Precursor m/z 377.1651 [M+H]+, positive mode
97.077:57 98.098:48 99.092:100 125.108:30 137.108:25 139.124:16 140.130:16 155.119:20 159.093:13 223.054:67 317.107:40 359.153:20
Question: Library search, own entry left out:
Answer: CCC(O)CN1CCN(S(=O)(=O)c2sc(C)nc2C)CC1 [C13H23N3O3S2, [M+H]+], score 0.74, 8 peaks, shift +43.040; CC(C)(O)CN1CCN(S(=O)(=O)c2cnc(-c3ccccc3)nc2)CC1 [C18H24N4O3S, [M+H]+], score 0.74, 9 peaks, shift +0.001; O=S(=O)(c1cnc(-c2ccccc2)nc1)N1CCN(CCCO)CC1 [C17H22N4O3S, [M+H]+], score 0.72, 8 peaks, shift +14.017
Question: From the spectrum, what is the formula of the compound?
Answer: C18H24N4O3S
Question: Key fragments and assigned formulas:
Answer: 359.153 C18H23N4O2S+; 317.107 C15H17N4O2S+; 155.119 C8H15N2O+; 137.108 C8H13N2+; 125.108 C7H13N2+; 99.092 C5H11N2+; 98.098 C6H12N+; 97.077 C5H9N2+
Question: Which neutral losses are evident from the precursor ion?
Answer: H2O (water) to 359.153
Question: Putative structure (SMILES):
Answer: CCC(O)CN1CCN(S(=O)(=O)c2cnc(-c3ccccc3)nc2)CC1
Question: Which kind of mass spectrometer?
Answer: Bruker timsTOF Pro 2
Question: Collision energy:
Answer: 40 eV
Question: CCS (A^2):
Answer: 197.9
